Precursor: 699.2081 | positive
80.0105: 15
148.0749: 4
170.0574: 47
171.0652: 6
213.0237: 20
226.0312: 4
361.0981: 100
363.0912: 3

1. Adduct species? [2M+Na]+
2. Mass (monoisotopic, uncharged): 338.1089
3. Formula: C19H18N2O2S
4. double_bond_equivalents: 12
5. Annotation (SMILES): c1(=O)scc(-c2ccc(C)cc2)n1CC(=O)N(C)c1ccccc1
6. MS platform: Bruker timsTOF Pro 2
7. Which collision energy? 60 eV
8. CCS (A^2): 257.7
